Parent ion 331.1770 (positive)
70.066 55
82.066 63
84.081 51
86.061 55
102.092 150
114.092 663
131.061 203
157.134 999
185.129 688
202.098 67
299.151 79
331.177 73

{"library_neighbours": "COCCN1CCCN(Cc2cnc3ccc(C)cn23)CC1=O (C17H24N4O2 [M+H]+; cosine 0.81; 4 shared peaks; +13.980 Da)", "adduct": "[M+H]+", "formula": "C17H22N4O3", "precursor_ion": "C17H23N4O3+", "fragments": "299.151 C16H19N4O2+, 202.098 C11H12N3O+, 185.129 C9H17N2O2+, 157.134 C8H17N2O+, 131.061 C8H7N2+, 114.092 C6H12NO+, 102.092 C5H12NO+, 82.066 C5H8N+", "groups": "lactam, methoxy, tertiary amine, benzene ring", "name": "1-(2-methoxyethyl)-4-[(3-phenyl-1,2,4-oxadiazol-5-yl)methyl]-1,4-diazepan-2-one", "smiles": "C1(=O)CN(Cc2nc(-c3ccccc3)no2)CCCN1CCOC", "instrument": "Bruker timsTOF Pro 2", "collision_energy": "20/40/60 eV combined", "ccs": "175.7"}
